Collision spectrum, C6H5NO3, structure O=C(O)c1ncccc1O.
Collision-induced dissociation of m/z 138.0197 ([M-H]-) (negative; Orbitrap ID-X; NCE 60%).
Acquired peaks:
{"mz": [40.019, 41.003, 66.034, 94.029], "intensity": [6, 5, 100, 86], "ann": ["", "", "C4H4N-", "C5H4NO-"]}
